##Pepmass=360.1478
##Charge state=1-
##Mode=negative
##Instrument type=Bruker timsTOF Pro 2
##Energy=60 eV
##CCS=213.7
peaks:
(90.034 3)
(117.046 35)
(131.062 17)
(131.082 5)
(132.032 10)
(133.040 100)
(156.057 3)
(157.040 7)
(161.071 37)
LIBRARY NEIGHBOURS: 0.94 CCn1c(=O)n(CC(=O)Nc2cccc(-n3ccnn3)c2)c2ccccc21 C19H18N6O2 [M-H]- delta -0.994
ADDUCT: [M-H]-
FORMULA: C20H19N5O2
FRAGMENTS: 161.071 C9H9N2O-, 157.040 C9H5N2O-, 156.057 C9H6N3-, 133.040 C7H5N2O-, 131.062 C8H7N2-, 117.046 C7H5N2-
GROUPS: amide; benzene ring; imidazole; pyrazole
SMILES: c1ccc2c(c1)n(CC)c(=O)n2CC(=O)Nc1cccc(-n2cccn2)c1
